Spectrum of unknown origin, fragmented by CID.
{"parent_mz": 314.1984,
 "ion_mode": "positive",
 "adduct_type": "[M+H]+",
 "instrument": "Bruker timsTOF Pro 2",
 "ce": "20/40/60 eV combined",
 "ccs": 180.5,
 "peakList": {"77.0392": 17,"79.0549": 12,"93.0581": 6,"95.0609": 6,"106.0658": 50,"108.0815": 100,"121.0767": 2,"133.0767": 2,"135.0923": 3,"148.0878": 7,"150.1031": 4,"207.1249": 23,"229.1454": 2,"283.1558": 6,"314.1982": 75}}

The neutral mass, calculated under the [M+H]+ assumption, is 314.1984 - 1.0073 = 313.1911 Da.
Neutral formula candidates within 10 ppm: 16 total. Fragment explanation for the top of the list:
C14H24FN5O2 -0.9 ppm, 99%
C15H28N3O2P -2.5 ppm, 97%
C17H23N5O +2.8 ppm, 100%
The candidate C17H23N5O wins on explained fragment intensity; error +2.8 ppm, RDBE 9.
Can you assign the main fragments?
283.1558 C16H19N4O+, loss of methylamine (CH5N)
207.1249 C10H15N4O+, loss of C7H9N
148.0878 C8H10N3+, loss of C9H14N2O
108.0815 C7H10N+, loss of C10H14N4O
106.0658 C7H8N+, loss of C10H16N4O
93.0581 C6H7N+, loss of C11H17N4O
77.0392 C6H5+, loss of C11H19N5O
Verdict: (3R,4S)-N-methyl-4-(1-methyl-1H-pyrazol-4-yl)-1-[(5-methylpyridin-3-yl)methyl]pyrrolidine-3-carboxamide, formula C17H23N5O, SMILES CNC(=O)C1CN(Cc2cncc(C)c2)CC1c1cnn(C)c1.
